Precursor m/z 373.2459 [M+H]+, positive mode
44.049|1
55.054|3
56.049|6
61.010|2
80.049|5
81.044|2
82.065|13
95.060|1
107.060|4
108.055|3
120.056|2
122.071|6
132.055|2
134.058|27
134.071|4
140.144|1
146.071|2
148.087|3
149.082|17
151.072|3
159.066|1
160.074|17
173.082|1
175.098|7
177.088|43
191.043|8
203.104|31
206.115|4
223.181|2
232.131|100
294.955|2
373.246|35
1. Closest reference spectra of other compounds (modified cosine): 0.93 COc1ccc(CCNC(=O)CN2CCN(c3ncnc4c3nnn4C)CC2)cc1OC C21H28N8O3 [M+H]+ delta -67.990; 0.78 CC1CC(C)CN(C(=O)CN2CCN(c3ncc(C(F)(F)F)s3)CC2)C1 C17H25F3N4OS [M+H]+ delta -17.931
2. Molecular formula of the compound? C18H28N8O
3. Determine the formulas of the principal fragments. 232.131 C10H14N7+, 203.104 C9H11N6+, 177.088 C7H9N6+, 82.065 C5H8N+, 56.049 C3H6N+
4. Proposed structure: C1CN(c2ncnc3c2nnn3C)CCN1CC(=O)NC1CCC(C)CC1
5. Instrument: Orbitrap ID-X
6. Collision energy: NCE 20/30/60 merged
